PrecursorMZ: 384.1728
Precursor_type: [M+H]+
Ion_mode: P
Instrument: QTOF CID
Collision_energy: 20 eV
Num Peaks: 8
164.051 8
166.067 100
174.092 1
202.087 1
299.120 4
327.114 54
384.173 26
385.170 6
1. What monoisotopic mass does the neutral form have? 383.1645
2. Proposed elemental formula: C21H22FN3O3
3. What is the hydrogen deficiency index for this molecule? 12
4. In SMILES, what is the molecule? O=C(CN1CCOc2cccc(F)c21)NCc1cccc(C(=O)NC2CC2)c1
